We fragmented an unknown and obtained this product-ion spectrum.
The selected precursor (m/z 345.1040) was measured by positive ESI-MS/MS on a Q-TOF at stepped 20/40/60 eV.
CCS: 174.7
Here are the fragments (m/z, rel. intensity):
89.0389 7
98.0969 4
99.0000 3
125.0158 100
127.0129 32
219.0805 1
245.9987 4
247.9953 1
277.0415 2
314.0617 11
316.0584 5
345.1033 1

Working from [M+H]+: M = 345.1040 - 1.0073 = 344.0967 Da.
96 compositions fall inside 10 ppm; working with C15H21ClN2O3S (+1.7 ppm; RDBE 6).
Sub-formulas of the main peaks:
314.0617 C14H17ClNO3S+, loss of methylamine (CH5N)
245.9987 C9H9ClNO3S+, loss of C6H13N
125.0158 C7H6Cl+, loss of C8H16N2O3S; chlorobenzyl
98.0969 C6H12N+, loss of C9H10ClNO3S
89.0389 C7H5+, loss of C8H17ClN2O3S
Matched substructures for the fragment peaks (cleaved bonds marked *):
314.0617 *S(=O)(=O)CC(=O)N(Cc1ccccc1Cl)C1CCCC1
245.9987 *N(Cc1ccccc1Cl)C(=O)CS(*)(=O)=O
125.0158 *Cc1ccccc1Cl
98.0969 *CN(*)C1CCCC1
Verdict: CNS(=O)(=O)CC(=O)N(Cc1ccccc1Cl)C1CCCC1 (formula C15H21ClN2O3S).
